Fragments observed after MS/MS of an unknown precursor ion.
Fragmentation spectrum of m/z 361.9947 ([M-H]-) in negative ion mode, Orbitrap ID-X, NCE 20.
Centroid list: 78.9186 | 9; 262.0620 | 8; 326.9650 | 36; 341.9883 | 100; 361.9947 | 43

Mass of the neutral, [M-H]- basis: 361.9947 + 1.0073 = 363.0020 Da
The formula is C15H11BrFN3O2 (+0.3 ppm, RDBE 11).
Annotated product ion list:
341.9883 C15H9BrN3O2-, loss of hydrogen fluoride (FH)
326.9650 C14H6BrN3O2-, loss of CH4F
262.0620 C15H8N3O2-, loss of BrFH2
78.9186 Br-, loss of C15H10FN3O2; bromide
Observed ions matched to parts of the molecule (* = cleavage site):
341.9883 *c1cc(Br)ccc1Nc1ncnc2cc(O)c(OC)cc12
326.9650 *Oc1cc2c(Nc3ccc(Br)cc3*)ncnc2cc1O
262.0620 *c1ccc(Nc2ncnc3cc(O)c(OC)cc23)c(*)c1
All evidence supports C15H11BrFN3O2 with the connectivity COc1cc2c(Nc3ccc(Br)cc3F)ncnc2cc1O.
